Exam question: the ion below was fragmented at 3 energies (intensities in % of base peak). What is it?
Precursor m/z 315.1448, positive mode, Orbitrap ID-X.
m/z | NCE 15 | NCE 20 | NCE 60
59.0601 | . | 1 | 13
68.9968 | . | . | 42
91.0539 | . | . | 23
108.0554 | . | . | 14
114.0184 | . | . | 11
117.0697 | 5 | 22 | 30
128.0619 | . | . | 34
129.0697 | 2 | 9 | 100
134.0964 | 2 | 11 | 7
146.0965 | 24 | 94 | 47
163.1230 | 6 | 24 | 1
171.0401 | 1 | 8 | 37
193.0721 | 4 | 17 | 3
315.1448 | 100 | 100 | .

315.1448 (C16H19N4O3+) rules the low-energy spectrum, and 129.0697 (C10H9+) rules the high-energy one.
1. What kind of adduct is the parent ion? [M+H]+
2. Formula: C16H18N4O3
3. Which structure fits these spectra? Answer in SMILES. Cn1c(=O)[nH]cc(C(=O)N2CC(N)C(c3ccccc3)C2)c1=O
